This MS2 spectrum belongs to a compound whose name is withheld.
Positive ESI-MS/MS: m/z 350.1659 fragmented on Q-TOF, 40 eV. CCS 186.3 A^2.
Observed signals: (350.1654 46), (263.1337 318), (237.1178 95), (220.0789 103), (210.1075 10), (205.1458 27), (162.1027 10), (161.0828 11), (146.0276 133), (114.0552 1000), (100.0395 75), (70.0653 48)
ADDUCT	[M+H]+
NEUTRAL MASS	349.1572
PRECURSOR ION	C16H24N5O2S+
FRAGMENTS	263.1337 C13H19N4S+, 146.0276 C5H8NO2S+, 114.0552 C5H8NO2+
FORMULA	C16H23N5O2S
RDBE	8
GROUPS	carbamate; thioether; pyrimidine
SMILES	CCCCc1c(C)nc2nc(SCCN3CCOC3=O)nn2c1C
